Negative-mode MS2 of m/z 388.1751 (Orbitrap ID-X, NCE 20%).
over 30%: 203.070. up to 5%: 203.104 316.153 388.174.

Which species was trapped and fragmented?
[M-H]-
Which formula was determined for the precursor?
C21H26NO6-
Molecular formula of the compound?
C21H27NO6
Detected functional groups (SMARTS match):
carboxylic acid, amide, benzene ring
SMILES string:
CCCc1cc(=O)oc2cc(OC(C)C(=O)NC(CC(C)C)C(=O)O)ccc12
